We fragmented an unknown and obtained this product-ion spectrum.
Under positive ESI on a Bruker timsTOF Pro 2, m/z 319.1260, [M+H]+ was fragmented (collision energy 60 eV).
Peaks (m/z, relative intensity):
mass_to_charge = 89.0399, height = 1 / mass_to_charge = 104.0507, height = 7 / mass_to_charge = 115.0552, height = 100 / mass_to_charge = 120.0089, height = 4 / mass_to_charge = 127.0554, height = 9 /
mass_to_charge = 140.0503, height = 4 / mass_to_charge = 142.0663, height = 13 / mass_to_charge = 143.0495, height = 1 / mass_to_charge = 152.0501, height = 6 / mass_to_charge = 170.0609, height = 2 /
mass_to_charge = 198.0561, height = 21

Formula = C17H16F2N2O2
Smiles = c1(=O)[nH]c(-c2ccccc2)ccc1C(=O)N(CC(F)F)C1CC1
